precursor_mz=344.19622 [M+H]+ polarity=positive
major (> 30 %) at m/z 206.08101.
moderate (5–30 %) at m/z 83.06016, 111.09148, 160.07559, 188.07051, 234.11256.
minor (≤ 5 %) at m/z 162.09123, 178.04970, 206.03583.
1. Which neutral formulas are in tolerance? C9H23F2N9O3 (-0.7 ppm), C19H25N3O3 (-1.9 ppm), C19H28ClF2N (+3.2 ppm); 19 CHNOPSFCl formulas within 5 ppm
2. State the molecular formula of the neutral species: C19H25N3O3
3. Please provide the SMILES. C12=C(CCCC1=O)NC(C)=C(C(=O)OCC)C2c1cnn(CC)c1C
4. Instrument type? Orbitrap ID-X
5. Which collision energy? 60% (normalized)
